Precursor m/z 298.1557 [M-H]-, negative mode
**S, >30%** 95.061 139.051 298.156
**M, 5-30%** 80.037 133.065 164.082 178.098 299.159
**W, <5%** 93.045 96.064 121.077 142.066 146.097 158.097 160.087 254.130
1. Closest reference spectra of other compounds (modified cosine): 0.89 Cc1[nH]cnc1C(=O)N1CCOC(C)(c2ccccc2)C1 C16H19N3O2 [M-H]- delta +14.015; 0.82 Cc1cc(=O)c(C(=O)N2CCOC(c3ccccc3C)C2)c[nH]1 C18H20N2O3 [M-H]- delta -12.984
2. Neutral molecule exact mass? 299.1634
3. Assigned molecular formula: C17H21N3O2
4. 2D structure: CCc1nc[nH]c1C(=O)N1CCOC(C)(c2ccccc2)C1
5. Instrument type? Bruker timsTOF Pro 2
6. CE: 20/40/60 eV combined
7. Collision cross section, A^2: 184.7
